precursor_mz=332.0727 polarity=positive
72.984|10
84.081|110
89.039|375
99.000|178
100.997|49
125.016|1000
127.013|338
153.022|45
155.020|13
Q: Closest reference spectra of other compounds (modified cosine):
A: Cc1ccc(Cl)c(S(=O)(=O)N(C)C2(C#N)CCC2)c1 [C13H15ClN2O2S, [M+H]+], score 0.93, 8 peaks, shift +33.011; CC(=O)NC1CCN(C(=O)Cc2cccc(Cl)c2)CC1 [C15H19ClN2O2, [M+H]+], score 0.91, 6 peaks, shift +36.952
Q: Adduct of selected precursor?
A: [M+H]+
Q: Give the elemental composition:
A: C14H18ClNO4S
Q: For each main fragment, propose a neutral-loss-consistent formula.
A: 125.016 C7H6Cl+; 89.039 C7H5+; 84.081 C5H10N+
Q: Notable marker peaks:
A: 125.016 = chlorobenzyl; 84.081 = tetrahydropyridinium (piperidine type)
Q: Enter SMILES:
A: Cc1ccc(Cl)c(S(=O)(=O)N2CCCCC2CC(=O)O)c1
Q: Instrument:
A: Bruker timsTOF Pro 2
Q: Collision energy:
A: 60 eV
Q: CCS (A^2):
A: 164.4
